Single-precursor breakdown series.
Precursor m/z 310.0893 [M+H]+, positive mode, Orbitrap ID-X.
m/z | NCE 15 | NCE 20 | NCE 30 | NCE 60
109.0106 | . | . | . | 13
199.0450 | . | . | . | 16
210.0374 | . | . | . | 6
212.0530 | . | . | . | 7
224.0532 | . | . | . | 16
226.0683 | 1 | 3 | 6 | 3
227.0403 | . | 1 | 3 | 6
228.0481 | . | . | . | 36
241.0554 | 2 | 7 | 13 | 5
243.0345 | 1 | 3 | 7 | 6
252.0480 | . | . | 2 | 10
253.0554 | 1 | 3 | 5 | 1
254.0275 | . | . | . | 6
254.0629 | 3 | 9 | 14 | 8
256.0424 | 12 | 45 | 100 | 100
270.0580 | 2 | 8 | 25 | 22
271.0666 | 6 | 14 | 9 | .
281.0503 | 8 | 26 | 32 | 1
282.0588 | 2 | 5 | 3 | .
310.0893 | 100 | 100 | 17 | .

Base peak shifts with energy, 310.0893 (C18H16NO2S+) first, then 256.0424 (C14H10NO2S+) at the top of the ramp.
Interpreted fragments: 281.0503 C16H11NO2S+, 271.0666 C15H13NO2S+, 270.0580 C15H12NO2S+, 256.0424 C14H10NO2S+, 254.0629 C15H12NOS+, 252.0480 C15H10NOS+, 241.0554 C14H11NOS+, 228.0481 C13H10NOS+. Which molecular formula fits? C18H15NO2S. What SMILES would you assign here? C(C)Oc1cc(-c2nc3ccccc3s2)ccc1OCC#C.
